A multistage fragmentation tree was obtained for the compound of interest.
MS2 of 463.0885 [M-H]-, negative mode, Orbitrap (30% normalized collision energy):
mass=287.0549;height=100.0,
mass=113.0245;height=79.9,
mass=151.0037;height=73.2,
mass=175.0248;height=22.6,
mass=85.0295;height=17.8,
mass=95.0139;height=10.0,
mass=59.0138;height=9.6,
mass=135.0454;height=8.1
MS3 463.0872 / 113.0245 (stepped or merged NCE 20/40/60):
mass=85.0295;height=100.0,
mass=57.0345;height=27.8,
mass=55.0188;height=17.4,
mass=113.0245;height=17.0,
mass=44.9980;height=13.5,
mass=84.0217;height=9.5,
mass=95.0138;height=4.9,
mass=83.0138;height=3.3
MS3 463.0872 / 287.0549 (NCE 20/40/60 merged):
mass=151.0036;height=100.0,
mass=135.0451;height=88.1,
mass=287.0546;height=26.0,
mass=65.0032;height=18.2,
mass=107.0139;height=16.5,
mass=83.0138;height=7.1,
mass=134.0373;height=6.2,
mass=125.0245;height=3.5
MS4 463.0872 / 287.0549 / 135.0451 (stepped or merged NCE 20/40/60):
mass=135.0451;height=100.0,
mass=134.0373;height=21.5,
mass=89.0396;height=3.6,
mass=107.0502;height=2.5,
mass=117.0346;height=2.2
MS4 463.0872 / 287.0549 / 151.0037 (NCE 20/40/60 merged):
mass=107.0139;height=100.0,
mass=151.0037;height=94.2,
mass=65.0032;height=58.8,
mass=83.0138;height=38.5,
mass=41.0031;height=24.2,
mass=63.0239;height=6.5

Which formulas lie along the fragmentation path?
C21H19O12-, minus C16H14O9 gives C5H5O3-
C21H19O12-, minus C6H8O6 gives C15H11O6-, minus C7H4O4 gives C8H7O2-
C21H19O12-, minus C6H8O6 gives C15H11O6-, minus C8H8O2 gives C7H3O4-
Composition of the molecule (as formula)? C21H20O12. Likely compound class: Phenylpropanoids and polyketides > Flavonoids > Flavonoid glycosides. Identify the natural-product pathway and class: Shikimates and Phenylpropanoids; Flavonoids. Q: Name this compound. Eriodictyol 7-O-glucuronide. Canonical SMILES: O=C1CC(c2ccc(O)c(O)c2)Oc2cc(OC3OC(C(=O)O)C(O)C(O)C3O)cc(O)c21. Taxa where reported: Chrysanthemum x morifolium, Chrysanthemum indicum.
